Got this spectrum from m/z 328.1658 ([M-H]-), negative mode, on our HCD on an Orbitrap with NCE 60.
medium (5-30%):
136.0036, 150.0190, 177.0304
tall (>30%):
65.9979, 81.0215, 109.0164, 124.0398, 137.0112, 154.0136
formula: C18H23N3O3
smiles: COc1cc(=O)[nH]cc1C(=O)N1CCCCCC1c1cccn1C
